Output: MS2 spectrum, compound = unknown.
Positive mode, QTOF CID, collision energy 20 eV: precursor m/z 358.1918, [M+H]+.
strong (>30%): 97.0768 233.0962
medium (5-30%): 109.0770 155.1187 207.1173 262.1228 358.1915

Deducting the [M+H]+ adduct from the precursor gives 358.1918 - 1.0073 = 357.1845 Da.
Mass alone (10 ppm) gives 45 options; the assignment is C15H27N5O3S, error +3.0 ppm, RDBE 5.
Sub-formulas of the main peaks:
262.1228 C10H20N3O3S+, loss of C5H8N2
233.0962 C9H17N2O3S+, loss of C6H11N3
207.1173 C8H19N2O2S+, loss of C7H9N3O
109.0770 C6H9N2+, loss of C9H19N3O3S
97.0768 C5H9N2+, loss of C10H19N3O3S
We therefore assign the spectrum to Cc1c(CNC(=O)N2CCCCC2CCNS(C)(=O)=O)cnn1C, a compound of formula C15H27N5O3S.
